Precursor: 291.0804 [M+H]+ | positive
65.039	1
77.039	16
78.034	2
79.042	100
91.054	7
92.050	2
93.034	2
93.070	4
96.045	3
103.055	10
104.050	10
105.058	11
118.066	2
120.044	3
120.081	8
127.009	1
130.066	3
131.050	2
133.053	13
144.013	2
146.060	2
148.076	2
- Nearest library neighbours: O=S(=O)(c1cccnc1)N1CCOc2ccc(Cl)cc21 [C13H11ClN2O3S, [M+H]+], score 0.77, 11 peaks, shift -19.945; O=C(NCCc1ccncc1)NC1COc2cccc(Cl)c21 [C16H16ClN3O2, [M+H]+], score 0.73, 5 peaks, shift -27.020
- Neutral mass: 290.0725
- Formula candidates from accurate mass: C6H16ClFN6O2S (+1.1 ppm), C8H13F3N2O6 (+1.9 ppm), C14H14N2O3S (+2.1 ppm), C11H21ClF2S2 (-3.5 ppm), C12H16FO5P (+4.1 ppm); 54 CHNOPSFCl formulas within 10 ppm
- What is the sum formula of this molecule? C14H14N2O3S
- Give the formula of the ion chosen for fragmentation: C14H15N2O3S+
- Any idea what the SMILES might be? CC1COc2ccccc2N1S(=O)(=O)c1cccnc1
- MS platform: Bruker timsTOF Pro 2
- CE: 60 eV
- Collision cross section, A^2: 161.3
